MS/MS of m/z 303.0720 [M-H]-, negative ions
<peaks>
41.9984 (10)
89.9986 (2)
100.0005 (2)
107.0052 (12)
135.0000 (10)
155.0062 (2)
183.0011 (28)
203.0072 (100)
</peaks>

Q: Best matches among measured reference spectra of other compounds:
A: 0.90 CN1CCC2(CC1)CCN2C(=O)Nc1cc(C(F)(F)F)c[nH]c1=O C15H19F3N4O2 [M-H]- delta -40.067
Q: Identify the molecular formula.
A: C11H11F3N4O3
Q: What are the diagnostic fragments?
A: 41.9984 = cyanate
Q: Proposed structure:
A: C1C(=O)NCCN1C(=O)Nc1cc(C(F)(F)F)c[nH]c1=O
Q: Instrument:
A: Orbitrap ID-X, MSn scans merged into one pseudo-MS2
Q: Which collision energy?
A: NCE 15/20/40/60 merged
